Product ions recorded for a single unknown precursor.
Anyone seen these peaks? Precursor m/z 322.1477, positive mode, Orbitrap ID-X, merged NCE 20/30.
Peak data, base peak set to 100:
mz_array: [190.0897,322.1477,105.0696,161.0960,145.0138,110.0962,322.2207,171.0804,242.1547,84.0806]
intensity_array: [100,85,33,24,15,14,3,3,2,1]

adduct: [M+H]+
formula: C17H23NO3S
smiles: Cc1cccc(CC(=O)N2C3CCC2CC(S(C)(=O)=O)C3)c1
